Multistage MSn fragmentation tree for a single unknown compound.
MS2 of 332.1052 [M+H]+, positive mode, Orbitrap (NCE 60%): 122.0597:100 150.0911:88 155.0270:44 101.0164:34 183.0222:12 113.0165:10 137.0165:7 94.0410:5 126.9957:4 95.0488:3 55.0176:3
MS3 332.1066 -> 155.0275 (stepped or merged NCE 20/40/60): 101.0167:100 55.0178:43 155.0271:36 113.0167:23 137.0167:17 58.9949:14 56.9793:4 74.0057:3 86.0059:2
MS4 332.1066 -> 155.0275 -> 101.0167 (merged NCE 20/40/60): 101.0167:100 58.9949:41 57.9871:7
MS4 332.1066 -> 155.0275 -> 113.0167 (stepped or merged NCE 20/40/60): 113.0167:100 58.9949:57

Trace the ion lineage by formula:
C16H18N3O3S+ -(C10H11NO2)-> C6H7N2OS+ -(C3H2O)-> C3H5N2S+
C16H18N3O3S+ -(C10H11NO2)-> C6H7N2OS+ -(C2H2O)-> C4H5N2S+
Which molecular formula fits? C16H17N3O3S. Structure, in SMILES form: CCOc1ccc(N2CC(C(=O)Nc3nccs3)CC2=O)cc1.
